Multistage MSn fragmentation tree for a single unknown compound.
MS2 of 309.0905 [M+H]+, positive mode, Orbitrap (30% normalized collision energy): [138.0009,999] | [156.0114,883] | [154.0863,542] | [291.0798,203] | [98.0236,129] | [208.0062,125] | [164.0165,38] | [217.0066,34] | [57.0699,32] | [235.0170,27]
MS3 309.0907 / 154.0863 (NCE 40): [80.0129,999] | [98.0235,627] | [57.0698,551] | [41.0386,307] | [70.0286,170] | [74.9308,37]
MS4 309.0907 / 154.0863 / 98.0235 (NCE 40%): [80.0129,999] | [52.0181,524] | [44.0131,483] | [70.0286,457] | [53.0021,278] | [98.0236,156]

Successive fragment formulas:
C14H17N2O4S+, minus C6H5NO2S gives C8H12NO2+, minus C4H8 gives C4H4NO2+
Formula	C14H16N2O4S
Smiles	CCCCN1C(=O)CC(Sc2ncccc2C(=O)O)C1=O
